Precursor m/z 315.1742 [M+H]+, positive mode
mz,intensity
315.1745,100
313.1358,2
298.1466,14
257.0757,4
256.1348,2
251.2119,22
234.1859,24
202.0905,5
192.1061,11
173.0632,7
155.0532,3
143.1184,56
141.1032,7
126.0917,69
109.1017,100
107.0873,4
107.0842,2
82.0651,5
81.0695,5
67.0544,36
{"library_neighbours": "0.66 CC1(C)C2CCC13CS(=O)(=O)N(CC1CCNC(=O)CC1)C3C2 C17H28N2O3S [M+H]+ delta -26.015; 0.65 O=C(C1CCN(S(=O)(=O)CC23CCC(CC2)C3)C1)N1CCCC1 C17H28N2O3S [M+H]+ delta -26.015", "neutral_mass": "314.1664", "candidate_formulas": "C15H26N2O3S (+1.6 ppm), C16H19FN6 (+4.5 ppm), C8H23FN8O2S (+6.5 ppm), C15H29ClF2S (+7.2 ppm); 33 CHNOPSFCl formulas within 10 ppm", "formula": "C15H26N2O3S", "fragments": "298.1466 C15H24NO3S+, 143.1184 C7H15N2O+, 126.0917 C7H12NO+, 109.1017 C8H13+, 67.0544 C5H7+", "neutral_losses": "H3N (ammonia) to 298.1466", "smiles": "NC(=O)CC1CCN(S(=O)(=O)CCC2CC2C2CC2)CC1", "instrument": "Bruker timsTOF Pro 2", "collision_energy": "20 eV", "ccs": "171.8"}
